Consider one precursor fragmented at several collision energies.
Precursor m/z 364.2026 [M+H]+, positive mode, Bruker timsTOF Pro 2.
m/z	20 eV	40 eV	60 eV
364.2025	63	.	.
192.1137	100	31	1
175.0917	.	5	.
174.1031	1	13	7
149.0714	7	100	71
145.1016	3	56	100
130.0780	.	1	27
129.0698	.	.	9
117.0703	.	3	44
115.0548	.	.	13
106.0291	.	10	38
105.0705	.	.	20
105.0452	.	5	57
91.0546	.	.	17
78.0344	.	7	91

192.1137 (C10H14N3O+) is most intense at low collision energy but is overtaken by 145.1016 (C11H13+) at high collision energy.
Fragments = 192.1137 C10H14N3O+; 174.1031 C10H12N3+; 149.0714 C8H9N2O+; 145.1016 C11H13+; 130.0780 C10H10+; 117.0703 C9H9+; 115.0548 C9H7+; 106.0291 C6H4NO+
Formula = C22H25N3O2
Name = 1-[4-(pyridine-2-carbonyl)piperazin-1-yl]-2-(5,6,7,8-tetrahydronaphthalen-2-yl)ethan-1-one
Smiles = C1CCc2cc(CC(=O)N3CCN(C(=O)c4ccccn4)CC3)ccc2C1
